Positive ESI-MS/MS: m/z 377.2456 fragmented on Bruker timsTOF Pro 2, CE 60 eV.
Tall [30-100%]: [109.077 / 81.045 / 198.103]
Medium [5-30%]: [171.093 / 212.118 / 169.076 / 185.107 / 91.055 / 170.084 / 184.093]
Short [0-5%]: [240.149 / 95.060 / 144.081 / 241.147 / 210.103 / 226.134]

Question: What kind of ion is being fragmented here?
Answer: [M+H]+
Question: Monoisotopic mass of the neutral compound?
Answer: 376.2375
Question: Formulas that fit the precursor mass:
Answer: C11H31ClF2N10 (-1.7 ppm), C22H28N6 (+2.1 ppm), C21H35F3S (-7.5 ppm); 33 CHNOPSFCl formulas within 10 ppm
Question: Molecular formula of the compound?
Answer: C22H28N6
Question: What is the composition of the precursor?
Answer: C22H29N6+
Question: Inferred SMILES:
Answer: c1cccc(Cc2nccc(N3CCCN(Cc4cnn(CC)c4)CC3)n2)c1
